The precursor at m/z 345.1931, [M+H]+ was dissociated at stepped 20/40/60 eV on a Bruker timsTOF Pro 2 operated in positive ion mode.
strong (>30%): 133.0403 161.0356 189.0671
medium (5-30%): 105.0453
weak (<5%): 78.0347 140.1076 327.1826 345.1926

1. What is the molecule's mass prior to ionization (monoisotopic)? 344.1848
2. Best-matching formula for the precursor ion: C18H25N4O3+
3. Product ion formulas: 189.0671 C10H9N2O2+, 161.0356 C8H5N2O2+, 133.0403 C7H5N2O+, 105.0453 C6H5N2+
4. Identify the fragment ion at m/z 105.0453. C6H5N2+
5. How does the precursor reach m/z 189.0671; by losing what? C8H16N2O
6. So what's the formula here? C18H24N4O3
7. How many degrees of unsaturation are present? 9
8. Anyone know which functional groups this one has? amide, lactam, benzene ring, imidazole
9. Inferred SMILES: CCOc1nc2cc(C(=O)NC3C(=O)NCC3(CC)CC)ccc2[nH]1
